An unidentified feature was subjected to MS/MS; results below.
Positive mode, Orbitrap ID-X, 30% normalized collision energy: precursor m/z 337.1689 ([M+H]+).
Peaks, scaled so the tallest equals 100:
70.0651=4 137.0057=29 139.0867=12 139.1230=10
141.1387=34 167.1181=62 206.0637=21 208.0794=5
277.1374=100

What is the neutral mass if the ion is [M+H]+? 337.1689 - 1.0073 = 336.1616 Da.
5 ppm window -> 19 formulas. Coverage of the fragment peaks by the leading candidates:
C16H24N4O2S -1.1 ppm, 100%
C10H23F3N4O5 -1.3 ppm, 44%
C13H22F2N4O4 +2.1 ppm, 44%
C18H25ClN2O2 +3.5 ppm, 44%
C9H21FN10OS +3.5 ppm, 64%
Flag: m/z 277.1374 has no C9H21FN10OS-derived formula; C16H24N4O2S gives C15H21N2OS+.
Going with C16H24N4O2S here - most fragments fit it, -1.1 ppm off, RDBE 7.
Product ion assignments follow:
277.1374 C15H21N2OS+, loss of CH4N2O
208.0794 C11H14NOS+, loss of C5H11N3O
206.0637 C11H12NOS+, loss of C5H13N3O
167.1181 C9H15N2O+, loss of C7H10N2OS
141.1387 C8H17N2+, loss of C8H8N2O2S
139.1230 C8H15N2+, loss of C8H10N2O2S
139.0867 C7H11N2O+, loss of C9H14N2OS
137.0057 C7H5OS+, loss of C9H20N4O
70.0651 C4H8N+, loss of C12H17N3O2S; pyrrolinium (proline/pyrrolidine immonium)
Assigned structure O=C(CC(NC(N)=O)c1cccs1)N1CCC(N2CCCC2)C1; molecular formula C16H24N4O2S.
